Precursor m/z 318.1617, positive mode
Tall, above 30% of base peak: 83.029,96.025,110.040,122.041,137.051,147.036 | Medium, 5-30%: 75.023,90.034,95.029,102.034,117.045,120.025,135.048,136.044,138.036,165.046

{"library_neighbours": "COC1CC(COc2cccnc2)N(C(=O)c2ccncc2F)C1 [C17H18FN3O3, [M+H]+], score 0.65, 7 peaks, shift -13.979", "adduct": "[M+H]+", "formula": "C17H20FN3O2", "precursor_ion": "C17H21FN3O2+", "fragments": "122.041 C7H5FN+, 120.025 C7H3FN+, 117.045 C7H5N2+, 102.034 C7H4N+, 96.025 C5H3FN+", "smiles": "CC(C)(C)C1OCCC1c1nnc(C=Cc2cncc(F)c2)o1", "instrument": "Bruker timsTOF Pro 2", "collision_energy": "60 eV", "ccs": "193.4"}
